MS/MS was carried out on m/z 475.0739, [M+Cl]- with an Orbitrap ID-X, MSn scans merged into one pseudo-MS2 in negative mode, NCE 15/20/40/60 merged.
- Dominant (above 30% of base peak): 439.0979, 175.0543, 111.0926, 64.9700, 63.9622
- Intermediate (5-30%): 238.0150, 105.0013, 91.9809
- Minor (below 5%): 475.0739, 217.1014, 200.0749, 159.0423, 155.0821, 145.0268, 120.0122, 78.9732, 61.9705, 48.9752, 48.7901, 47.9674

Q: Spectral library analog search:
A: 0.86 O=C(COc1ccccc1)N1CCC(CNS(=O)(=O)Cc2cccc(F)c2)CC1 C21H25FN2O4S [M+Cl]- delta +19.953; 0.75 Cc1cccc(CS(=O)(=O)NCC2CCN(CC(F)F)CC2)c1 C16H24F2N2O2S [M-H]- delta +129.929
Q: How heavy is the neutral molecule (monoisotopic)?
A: 440.1051
Q: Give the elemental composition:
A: C17H23F3N2O4S2
Q: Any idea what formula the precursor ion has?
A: C17H23ClF3N2O4S2-
Q: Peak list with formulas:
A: 439.0979 C17H22F3N2O4S2-, 175.0543 C6H11N2O2S-, 120.0122 C3H6NO2S-, 111.0926 C6H11N2-, 105.0013 C3H5O2S-, 91.9809 CH2NO2S-, 64.9700 HO2S-, 63.9622 O2S-
Q: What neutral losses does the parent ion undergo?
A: ClH (hydrogen chloride) to 439.0979
Q: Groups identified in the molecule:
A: sulfonamide, benzene ring, piperidine, trifluoromethyl
Q: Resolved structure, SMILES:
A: O=S(=O)(Cc1ccc(C(F)(F)F)cc1)NCC1CCN(S(=O)(=O)C2CC2)CC1
